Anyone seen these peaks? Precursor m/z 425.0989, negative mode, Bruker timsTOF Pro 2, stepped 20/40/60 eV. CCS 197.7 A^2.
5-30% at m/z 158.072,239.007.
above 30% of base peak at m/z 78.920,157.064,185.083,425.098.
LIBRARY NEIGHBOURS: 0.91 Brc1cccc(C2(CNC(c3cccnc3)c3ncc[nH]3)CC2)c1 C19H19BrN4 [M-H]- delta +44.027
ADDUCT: [M-H]-
FORMULA: C21H23BrN4O
PRECURSOR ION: C21H22BrN4O-
FRAGMENTS: 239.007 C11H12BrO-; 185.083 C10H9N4-; 158.072 C9H8N3-; 157.064 C11H9O-; 78.920 Br-
SMILES: Brc1ccc(C2(CNC(c3cccnc3)c3ncc[nH]3)CCOCC2)cc1
